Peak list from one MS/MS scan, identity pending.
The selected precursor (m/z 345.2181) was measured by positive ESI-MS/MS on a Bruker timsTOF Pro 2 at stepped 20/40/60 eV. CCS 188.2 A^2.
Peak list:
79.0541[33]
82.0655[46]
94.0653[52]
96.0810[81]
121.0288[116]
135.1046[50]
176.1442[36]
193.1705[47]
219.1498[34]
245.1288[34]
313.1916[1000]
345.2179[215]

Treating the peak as [M+H]+ leaves a neutral of 345.2181 - 1.0073 = 344.2108 Da.
Got 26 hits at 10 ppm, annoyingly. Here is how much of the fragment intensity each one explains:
C20H28N2O3 +2.4 ppm, 100%
C15H29ClN6O +4.9 ppm, 98%
C14H29N6O2P +5.4 ppm, 98%
C13H25FN8O2 +6.9 ppm, 100%
Fragment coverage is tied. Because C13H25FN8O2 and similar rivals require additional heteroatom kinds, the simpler C20H28N2O3 is chosen (+2.4 ppm; RDBE 8).
Explained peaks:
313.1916 C19H25N2O2+, loss of methanol (CH4O)
135.1046 C9H13N+, loss of C11H16NO3
121.0288 C7H5O2+, loss of C13H24N2O
96.0810 C6H10N+, loss of C14H19NO3
94.0653 C6H8N+, loss of C14H21NO3
Interpreted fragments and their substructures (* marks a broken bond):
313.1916 *C(C)(CN1CCC2(CC1)CNC(=O)c1ccccc1O2)C1CC1
121.0288 *Oc1ccccc1C(*)=O
Our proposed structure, COC(C)(CN1CCC2(CC1)CNC(=O)c1ccccc1O2)C1CC1, matches the formula C20H28N2O3.
